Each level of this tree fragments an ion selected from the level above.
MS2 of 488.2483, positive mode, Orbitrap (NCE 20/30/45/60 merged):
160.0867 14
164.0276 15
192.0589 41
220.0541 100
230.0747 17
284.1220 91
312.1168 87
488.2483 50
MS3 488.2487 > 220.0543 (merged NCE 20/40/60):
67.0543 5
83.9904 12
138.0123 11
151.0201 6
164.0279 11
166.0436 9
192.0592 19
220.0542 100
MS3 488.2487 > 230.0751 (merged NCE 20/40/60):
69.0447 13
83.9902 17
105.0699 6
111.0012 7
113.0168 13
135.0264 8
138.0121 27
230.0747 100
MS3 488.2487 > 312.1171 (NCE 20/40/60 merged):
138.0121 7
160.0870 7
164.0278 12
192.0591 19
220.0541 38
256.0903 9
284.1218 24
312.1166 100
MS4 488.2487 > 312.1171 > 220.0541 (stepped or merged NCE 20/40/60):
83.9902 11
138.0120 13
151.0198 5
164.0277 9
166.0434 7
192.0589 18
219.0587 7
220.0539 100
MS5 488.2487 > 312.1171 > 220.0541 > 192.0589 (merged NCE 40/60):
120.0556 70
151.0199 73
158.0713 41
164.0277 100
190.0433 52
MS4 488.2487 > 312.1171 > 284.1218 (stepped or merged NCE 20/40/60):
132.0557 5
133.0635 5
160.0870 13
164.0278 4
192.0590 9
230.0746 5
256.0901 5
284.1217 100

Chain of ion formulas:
C28H34N5OS+ -(C18H24N2)-> C10H10N3OS+
C28H34N5OS+ -(C16H22N2O)-> C12H12N3S+
C28H34N5OS+ -(C11H16N2)-> C17H18N3OS+ -(C7H8)-> C10H10N3OS+ -(CO)-> C9H10N3S+
C28H34N5OS+ -(C11H16N2)-> C17H18N3OS+ -(CO)-> C16H18N3S+
By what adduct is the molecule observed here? [M+H]+. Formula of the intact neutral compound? C28H33N5OS. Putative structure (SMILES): c1cnc(N2CCCC(C(=O)N3CCN(c4cccc(C)c4)CC3)C2)c(Sc2ccc(C)cc2)n1. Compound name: 2-{3-[4-(3-METHYLPHENYL)PIPERAZINE-1-CARBONYL]PIPERIDIN-1-YL}-3-[(4-METHYLPHENYL)SULFANYL]PYRAZINE.
